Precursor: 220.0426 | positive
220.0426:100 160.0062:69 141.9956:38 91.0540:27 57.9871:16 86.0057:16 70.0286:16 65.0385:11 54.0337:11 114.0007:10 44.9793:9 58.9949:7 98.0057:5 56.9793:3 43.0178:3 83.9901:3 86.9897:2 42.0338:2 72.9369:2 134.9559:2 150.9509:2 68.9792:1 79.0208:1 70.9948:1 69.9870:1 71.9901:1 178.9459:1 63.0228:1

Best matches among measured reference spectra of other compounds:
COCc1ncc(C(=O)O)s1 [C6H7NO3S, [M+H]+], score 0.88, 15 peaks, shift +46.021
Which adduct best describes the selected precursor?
[M+H]+
Which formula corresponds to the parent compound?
C11H9NO2S
Putative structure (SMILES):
O=C(O)c1cnc(Cc2ccccc2)s1
Instrument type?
Orbitrap ID-X, MSn scans merged into one pseudo-MS2
Which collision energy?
merged NCE 20/40/45/60
